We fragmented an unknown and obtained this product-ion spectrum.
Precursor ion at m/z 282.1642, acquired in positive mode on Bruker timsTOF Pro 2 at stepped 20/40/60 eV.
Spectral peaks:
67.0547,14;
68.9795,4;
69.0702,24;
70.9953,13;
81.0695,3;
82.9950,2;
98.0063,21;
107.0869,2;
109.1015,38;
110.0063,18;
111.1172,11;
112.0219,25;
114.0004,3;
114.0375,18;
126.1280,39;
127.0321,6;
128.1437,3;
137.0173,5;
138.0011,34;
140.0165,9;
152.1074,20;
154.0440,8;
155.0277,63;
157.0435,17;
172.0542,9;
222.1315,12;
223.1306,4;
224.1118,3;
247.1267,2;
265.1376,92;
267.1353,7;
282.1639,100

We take [M+H]+, so the intact neutral weighs 282.1642 - 1.0073 = 281.1569 Da.
The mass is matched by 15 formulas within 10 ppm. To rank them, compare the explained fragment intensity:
C14H23N3OS +2.6 ppm, 95%
C13H25ClFNO2 +4.0 ppm, 50%
C12H25FNO3P +4.7 ppm, 46%
C11H24FN3O2S -1.4 ppm, 31%
Anyone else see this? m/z 138.0011 fits C6H4NOS+ from C14H23N3OS but nothing from C13H25ClFNO2.
Consensus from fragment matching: C14H23N3OS (+2.6 ppm error, RDBE 5).
Candidate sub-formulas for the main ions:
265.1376 C14H21N2OS+, loss of ammonia (H3N)
155.0277 C6H7N2OS+, loss of C8H17N
152.1074 C9H14NO+, loss of C5H10N2S
138.0011 C6H4NOS+, loss of C8H20N2
126.1280 C8H16N+, loss of C6H8N2OS
112.0219 C5H6NS+, loss of C9H18N2O
109.1015 C8H13+, loss of C6H11N3OS
98.0063 C4H4NS+, loss of C10H20N2O
69.0702 C5H9+, loss of C9H15N3OS
Suggested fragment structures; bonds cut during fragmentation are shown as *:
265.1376 *Cc1nc(CC(=O)NC2CCC(CC)CC2)cs1
155.0277 *C(=O)Cc1csc(CN)n1
152.1074 *C(=O)NC1CCC(CC)CC1
138.0011 *Cc1nc(CC(*)=O)cs1
Taken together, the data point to CCC1CCC(NC(=O)Cc2csc(CN)n2)CC1 (C14H23N3OS).
